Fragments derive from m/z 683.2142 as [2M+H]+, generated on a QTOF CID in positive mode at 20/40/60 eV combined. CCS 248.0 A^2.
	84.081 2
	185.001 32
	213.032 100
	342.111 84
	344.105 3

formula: C16H20ClNO5
precursor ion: C32H41Cl2N2O10+
fragments: 342.111 C16H21ClNO5+, 213.032 C10H10ClO3+, 185.001 C8H6ClO3+
diagnostic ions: 84.081 = tetrahydropyridinium (piperidine type)
smiles: CCOc1c(Cl)cc(C(=O)N2CCCCC2C(=O)O)cc1OC
name: 1-(3-chloro-4-ethoxy-5-methoxybenzoyl)piperidine-2-carboxylic acid
